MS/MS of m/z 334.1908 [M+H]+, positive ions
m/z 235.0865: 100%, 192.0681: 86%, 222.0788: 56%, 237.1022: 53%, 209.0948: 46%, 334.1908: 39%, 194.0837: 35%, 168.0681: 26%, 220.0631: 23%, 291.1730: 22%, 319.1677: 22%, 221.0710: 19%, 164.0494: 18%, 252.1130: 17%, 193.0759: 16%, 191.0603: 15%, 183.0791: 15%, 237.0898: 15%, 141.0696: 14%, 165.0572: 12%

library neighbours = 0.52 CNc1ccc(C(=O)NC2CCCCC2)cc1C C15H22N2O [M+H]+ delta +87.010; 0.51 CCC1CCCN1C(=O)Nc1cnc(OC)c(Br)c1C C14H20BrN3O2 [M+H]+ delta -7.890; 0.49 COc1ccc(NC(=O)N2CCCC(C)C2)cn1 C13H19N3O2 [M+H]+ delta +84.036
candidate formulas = C21H23N3O (-1.8 ppm), C16H23F4N3 (+2.1 ppm), C13H25ClFN7 (-2.6 ppm), C14H20FN9 (+2.9 ppm), C8H22F3N9O2 (-4.0 ppm); 11 CHNOPSFCl formulas within 5 ppm
formula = C21H23N3O
smiles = COc1ccc(-c2nc(N3CCCC(C)C3)c3ccccc3n2)cc1
instrument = Orbitrap ID-X, MSn scans merged into one pseudo-MS2
collision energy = stepped or merged NCE 20/40/60
